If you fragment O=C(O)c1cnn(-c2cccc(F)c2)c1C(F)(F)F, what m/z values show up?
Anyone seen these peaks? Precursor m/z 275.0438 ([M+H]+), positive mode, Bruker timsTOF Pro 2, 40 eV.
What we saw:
strong (>30%): 75.0232 [C6H3+] 92.0490 95.0301 107.0302 111.0445 117.0261 [C4H3F2N2+] 141.0113 [C5H2FN2O2+] 164.0329 182.0404 191.0402
medium (5-30%): 163.0120 189.0250 191.0549 211.0511 214.0288 [C10H4F4N+] 237.0251
